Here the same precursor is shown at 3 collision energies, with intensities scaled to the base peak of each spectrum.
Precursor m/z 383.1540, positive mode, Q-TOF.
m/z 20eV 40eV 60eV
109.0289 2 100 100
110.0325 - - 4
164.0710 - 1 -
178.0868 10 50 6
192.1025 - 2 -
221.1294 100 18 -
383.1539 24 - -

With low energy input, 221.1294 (C12H17N2O2+) is the prominent product ion; with high energy input, 109.0289 (C6H5O2+) is.
Determine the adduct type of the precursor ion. [M+H]+
Provide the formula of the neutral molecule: C20H22N4O2S
What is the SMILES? Cc1occc1C(=O)NC1CCN(Cc2nnc(-c3ccccc3)s2)CC1
